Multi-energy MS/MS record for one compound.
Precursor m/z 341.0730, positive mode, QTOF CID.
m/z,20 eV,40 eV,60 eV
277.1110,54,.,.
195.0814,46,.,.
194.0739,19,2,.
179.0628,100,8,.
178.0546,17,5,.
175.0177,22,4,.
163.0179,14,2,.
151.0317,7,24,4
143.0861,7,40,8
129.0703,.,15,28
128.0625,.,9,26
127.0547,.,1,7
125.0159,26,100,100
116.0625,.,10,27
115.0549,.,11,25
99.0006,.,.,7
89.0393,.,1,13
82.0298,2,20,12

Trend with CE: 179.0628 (C11H12Cl+) dominant early, 125.0159 (C7H6Cl+) dominant late.
1. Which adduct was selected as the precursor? [M+H]+
2. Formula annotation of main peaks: 194.0739 C11H13ClN+; 179.0628 C11H12Cl+; 151.0317 C9H8Cl+; 143.0861 C11H11+; 129.0703 C10H9+; 128.0625 C10H8+; 125.0159 C7H6Cl+; 116.0625 C9H8+
3. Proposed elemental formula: C15H17ClN2O3S
4. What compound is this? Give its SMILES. O=S(=O)(Cc1ccon1)N1CCCCC1c1cccc(Cl)c1
